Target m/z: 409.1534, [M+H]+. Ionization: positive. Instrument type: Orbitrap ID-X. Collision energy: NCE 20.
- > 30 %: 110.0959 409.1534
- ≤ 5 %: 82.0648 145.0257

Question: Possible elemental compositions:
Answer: C21H20F4N2O2 (+0.1 ppm), C18H27ClF2N2O2S (+2.8 ppm), C10H24Cl2F2N10O (-4.5 ppm); 86 CHNOPSFCl formulas within 5 ppm
Question: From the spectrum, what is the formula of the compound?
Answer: C21H20F4N2O2
Question: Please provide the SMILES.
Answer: O=C(OC1CN2CCC1CC2)N(Cc1cc(F)c(F)c(F)c1)c1cccc(F)c1
Question: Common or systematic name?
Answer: Tarafenacin
